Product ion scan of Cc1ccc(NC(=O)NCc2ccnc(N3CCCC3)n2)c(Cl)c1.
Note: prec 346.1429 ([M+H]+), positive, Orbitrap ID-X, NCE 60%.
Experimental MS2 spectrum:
dominant (>30%): 70.0650	162.1027	177.1136	179.1293	205.1087. intermediate (5-30%): 140.0262	150.1027	178.1216.
